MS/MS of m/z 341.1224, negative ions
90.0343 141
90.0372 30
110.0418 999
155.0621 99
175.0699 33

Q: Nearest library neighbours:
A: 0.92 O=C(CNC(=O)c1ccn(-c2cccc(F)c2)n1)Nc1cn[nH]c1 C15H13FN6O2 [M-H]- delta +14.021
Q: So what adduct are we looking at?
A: [M-H]-
Q: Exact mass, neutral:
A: 342.1292
Q: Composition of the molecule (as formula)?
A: C18H16F2N4O
Q: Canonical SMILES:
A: Cc1nccn1-c1ccc(CNC(=O)Nc2ccccc2F)cc1F
Q: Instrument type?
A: Bruker timsTOF Pro 2
Q: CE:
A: 60 eV
Q: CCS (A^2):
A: 186.1
